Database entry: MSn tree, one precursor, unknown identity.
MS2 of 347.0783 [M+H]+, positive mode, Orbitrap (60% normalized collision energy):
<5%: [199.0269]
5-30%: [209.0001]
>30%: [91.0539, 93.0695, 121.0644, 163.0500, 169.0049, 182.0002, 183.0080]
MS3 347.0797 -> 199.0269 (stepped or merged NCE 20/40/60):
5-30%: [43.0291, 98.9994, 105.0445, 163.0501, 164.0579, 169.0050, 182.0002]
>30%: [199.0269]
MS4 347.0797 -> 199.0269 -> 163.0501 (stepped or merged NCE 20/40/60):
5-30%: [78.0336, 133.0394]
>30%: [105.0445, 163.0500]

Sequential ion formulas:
C17H16ClN2O4+ -(C9H8O2)-> C8H8ClN2O2+ -(ClH)-> C8H7N2O2+
Identify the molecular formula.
C17H15ClN2O4
Propose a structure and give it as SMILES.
Cc1ccc(OCC(=O)NN=Cc2cc3c(cc2Cl)OCO3)cc1
